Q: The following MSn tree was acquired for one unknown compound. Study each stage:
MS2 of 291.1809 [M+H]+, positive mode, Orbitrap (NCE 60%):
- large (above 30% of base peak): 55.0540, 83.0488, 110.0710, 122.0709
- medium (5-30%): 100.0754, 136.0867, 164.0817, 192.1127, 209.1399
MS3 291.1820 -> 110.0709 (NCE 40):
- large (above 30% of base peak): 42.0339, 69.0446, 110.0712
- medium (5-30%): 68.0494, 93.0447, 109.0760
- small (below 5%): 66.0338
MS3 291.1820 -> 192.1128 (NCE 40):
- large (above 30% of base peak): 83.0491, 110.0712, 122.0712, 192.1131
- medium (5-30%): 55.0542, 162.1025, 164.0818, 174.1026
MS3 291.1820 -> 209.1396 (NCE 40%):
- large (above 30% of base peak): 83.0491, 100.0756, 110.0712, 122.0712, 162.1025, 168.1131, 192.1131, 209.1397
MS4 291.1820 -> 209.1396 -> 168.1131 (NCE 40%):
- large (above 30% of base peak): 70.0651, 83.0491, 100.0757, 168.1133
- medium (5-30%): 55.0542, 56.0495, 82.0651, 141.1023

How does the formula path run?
C15H23N4O2+ -(C10H15NO2)-> C5H8N3+
C15H23N4O2+ -(C5H9NO)-> C10H14N3O+
C15H23N4O2+ -(C5H6O)-> C10H17N4O+ -(C2H3N)-> C8H14N3O+
Question: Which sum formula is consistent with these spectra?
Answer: C15H22N4O2
Question: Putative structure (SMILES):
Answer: Cc1nccc(NC2COCCC2NC(=O)C2CC2C)n1
